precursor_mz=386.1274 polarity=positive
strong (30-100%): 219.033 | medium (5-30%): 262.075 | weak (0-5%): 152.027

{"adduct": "[M+H]+", "candidate_formulas": "C12H20N9O2PS (+0.8 ppm), C20H20ClN3O3 (+2.1 ppm), C14H18F2N7O2P (-6.9 ppm); 121 CHNOPSFCl formulas within 10 ppm", "formula": "C20H20ClN3O3", "fragments": "262.075 C13H13ClN3O+, 219.033 C11H8ClN2O+", "groups": "amide; benzene ring; morpholine; furan; pyrazole; aryl chloride", "name": "4-[1-(2-chlorophenyl)-5-methyl-1H-pyrazole-4-carbonyl]-3-(5-methylfuran-2-yl)morpholine", "smiles": "Cc1ccc(C2COCCN2C(=O)c2cnn(-c3ccccc3Cl)c2C)o1", "instrument": "Bruker timsTOF Pro 2", "collision_energy": "40 eV", "ccs": "190.9"}
